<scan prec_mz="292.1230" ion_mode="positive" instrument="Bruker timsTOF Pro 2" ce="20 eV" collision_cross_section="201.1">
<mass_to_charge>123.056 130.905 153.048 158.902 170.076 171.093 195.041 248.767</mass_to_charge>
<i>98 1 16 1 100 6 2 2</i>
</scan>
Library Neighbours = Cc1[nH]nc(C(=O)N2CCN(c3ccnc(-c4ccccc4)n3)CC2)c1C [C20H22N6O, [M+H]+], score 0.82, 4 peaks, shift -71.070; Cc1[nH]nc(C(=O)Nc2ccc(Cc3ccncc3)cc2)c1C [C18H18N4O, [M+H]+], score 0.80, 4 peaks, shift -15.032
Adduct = [M+H]+
Neutral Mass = 291.1154
Formula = C13H17N5OS
Smiles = C1CC(NC(=O)c2cn[nH]c2CC)Cc2sc(N)nc21
